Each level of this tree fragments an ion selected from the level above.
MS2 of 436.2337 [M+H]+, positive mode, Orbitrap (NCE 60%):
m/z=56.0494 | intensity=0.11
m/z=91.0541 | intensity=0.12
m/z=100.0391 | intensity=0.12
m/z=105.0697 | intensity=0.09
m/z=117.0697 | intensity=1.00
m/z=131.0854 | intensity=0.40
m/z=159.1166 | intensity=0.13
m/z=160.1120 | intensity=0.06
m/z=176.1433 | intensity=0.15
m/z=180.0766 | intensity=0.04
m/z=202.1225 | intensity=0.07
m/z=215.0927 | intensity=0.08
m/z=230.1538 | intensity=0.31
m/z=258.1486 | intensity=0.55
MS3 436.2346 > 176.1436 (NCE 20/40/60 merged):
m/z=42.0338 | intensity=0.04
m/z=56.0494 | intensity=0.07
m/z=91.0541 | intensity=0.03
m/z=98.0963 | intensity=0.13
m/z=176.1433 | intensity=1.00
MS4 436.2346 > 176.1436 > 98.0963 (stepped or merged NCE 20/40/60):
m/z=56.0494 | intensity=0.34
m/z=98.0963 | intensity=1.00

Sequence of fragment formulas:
C24H30N5O3+ -(C12H12N4O3)-> C12H18N+ -(C6H6)-> C6H12N+
- Best-fit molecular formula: C24H29N5O3
- Give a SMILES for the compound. Cn1c(=O)n(C)c2nc(NC(=O)CCC(=O)N3CCC(C)(c4ccccc4)CC3)ccc21
- Any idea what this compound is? N-{1,3-dimethyl-2-oxo-1H,2H,3H-imidazo[4,5-b]pyridin-5-yl}-4-(4-methyl-4-phenylpiperidin-1-yl)-4-oxobutanamide
